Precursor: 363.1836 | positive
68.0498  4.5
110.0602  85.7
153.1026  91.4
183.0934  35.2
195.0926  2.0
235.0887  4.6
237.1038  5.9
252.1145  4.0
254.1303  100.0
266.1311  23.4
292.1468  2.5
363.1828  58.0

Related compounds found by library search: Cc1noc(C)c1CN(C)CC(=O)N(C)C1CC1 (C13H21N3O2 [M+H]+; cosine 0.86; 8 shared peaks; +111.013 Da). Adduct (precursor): [M+H]+. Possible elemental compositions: C11H29ClFN6O2P (+0.3 ppm), C18H23FN4O3 (+2.5 ppm), C11H28F2N6OS2 (+8.1 ppm), C16H31N2O3PS (-8.2 ppm), C16H22F4N4O (+9.2 ppm); 63 CHNOPSFCl formulas within 10 ppm. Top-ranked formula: C18H23FN4O3. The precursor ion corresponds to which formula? C18H24FN4O3+. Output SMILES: Cc1noc(C)c1CN(C)CC(=O)N(CCC(N)=O)c1ccc(F)cc1. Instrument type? Bruker timsTOF Pro 2. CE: 20 eV. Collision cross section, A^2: 182.1.
